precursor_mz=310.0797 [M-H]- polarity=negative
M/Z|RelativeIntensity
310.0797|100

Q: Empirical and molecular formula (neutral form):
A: C17H11F2N3O
Q: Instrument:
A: Orbitrap ID-X
Q: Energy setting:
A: 20% (normalized)
